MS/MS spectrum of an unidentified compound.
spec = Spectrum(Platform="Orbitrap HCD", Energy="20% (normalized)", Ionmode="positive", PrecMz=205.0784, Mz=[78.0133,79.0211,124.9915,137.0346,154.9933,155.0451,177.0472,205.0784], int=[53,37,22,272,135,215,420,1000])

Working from [M+H]+: M = 205.0784 - 1.0073 = 204.0711 Da.
5 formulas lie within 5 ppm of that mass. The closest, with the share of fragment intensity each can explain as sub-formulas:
C8H10F2N2O2 +0.4 ppm, 36%
C9H14FO2P -2.1 ppm, 0%
C13H13Cl +2.7 ppm, 0%
C11H12N2S -4.9 ppm, 0%
On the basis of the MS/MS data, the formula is C8H10F2N2O2 (+0.4 ppm; 4 rings and double bonds).
Can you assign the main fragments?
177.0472 C6H7F2N2O2+, loss of ethylene (C2H4)
137.0346 C6H5N2O2+, loss of C2H6F2
The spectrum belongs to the C8H10F2N2O2 compound O=C(O)c1c(C)nn(CC)c1C(F)F.
